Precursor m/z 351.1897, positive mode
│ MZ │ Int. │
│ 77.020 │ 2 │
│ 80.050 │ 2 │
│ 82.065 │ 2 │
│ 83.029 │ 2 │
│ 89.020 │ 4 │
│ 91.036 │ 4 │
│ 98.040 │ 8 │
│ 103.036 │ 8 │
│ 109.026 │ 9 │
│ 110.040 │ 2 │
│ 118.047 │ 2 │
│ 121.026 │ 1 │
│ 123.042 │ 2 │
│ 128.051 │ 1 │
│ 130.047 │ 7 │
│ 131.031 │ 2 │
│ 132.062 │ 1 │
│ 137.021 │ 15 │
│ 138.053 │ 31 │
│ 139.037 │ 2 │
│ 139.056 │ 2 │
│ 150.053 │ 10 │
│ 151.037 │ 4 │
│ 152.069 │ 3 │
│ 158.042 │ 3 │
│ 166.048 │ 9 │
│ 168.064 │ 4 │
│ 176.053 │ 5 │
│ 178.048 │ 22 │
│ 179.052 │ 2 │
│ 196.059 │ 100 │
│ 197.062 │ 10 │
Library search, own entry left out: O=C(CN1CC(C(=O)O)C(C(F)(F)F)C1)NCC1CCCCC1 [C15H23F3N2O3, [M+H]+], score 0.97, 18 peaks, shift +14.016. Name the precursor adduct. [M+H]+. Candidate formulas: C16H25F3N2O3 (+2.0 ppm), C12H27N6O4P (-2.0 ppm), C14H22F4N6 (-5.1 ppm), C19H24F2N2O2 (+5.3 ppm), C14H24F6N2O (+9.0 ppm); 44 CHNOPSFCl formulas within 10 ppm. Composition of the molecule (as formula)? C16H25F3N2O3. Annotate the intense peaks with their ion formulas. 196.059 C7H9F3NO2+, 178.048 C7H7F3NO+, 166.048 C6H7F3NO+, 150.053 C6H7F3N+, 138.053 C5H7F3N+, 137.021 C5H4F3O+, 109.026 C4H4F3+, 103.036 C5H5F2+. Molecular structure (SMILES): O=C(CN1CC(C(=O)O)C(C(F)(F)F)C1)NCCC1CCCCC1. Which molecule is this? (3S,4S)-1-{[(2-cyclohexylethyl)carbamoyl]methyl}-4-(trifluoromethyl)pyrrolidine-3-carboxylic acid. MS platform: Bruker timsTOF Pro 2. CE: 60 eV. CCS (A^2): 188.4.
